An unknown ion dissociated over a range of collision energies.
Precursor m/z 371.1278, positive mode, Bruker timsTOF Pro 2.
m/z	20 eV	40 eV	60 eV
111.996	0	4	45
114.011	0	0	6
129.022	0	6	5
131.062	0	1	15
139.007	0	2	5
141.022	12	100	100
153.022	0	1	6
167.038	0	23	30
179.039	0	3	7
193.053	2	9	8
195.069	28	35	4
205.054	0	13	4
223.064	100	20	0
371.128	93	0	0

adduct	[M+H]+
fragments	195.069 C10H12ClN2+; 167.038 C8H8ClN2+; 141.022 C6H6ClN2+; 111.996 C5H3ClN+
formula	C19H19ClN4O2
smiles	COc1ccc(-c2noc(C3CCN(c4ccc(Cl)cn4)CC3)n2)cc1
